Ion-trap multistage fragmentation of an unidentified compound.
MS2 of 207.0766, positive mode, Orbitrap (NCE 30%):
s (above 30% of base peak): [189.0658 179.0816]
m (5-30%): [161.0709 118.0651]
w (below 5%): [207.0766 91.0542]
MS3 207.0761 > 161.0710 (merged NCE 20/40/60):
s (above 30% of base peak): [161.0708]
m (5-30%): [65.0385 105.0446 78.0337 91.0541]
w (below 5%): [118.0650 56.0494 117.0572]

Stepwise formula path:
C10H11N2O3+ -(CH2O2)-> C9H9N2O+
1. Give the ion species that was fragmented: [M+H]+
2. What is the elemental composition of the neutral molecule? C10H10N2O3
3. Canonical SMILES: O=C(O)c1cccc(N2CCNC2=O)c1
